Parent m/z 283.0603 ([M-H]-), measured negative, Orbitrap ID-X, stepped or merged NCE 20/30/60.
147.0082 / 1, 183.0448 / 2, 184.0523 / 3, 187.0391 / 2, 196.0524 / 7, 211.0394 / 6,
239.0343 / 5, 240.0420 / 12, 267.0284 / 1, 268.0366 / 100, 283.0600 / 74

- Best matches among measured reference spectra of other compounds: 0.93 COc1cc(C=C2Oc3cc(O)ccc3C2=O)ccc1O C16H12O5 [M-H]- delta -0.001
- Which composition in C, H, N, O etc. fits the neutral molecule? C16H12O5
- Proposed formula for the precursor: C16H11O5-
- Top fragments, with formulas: 268.0366 C15H8O5-, 240.0420 C14H8O4-, 239.0343 C14H7O4-
- Class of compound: Phenylpropanoids and polyketides > Isoflavonoids > Isoflav-2-enes
- Compound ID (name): Glycitein
- Annotated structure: COc1cc2c(=O)c(-c3ccc(O)cc3)coc2cc1O
- Reported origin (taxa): Pueraria montana, Glycine max and others
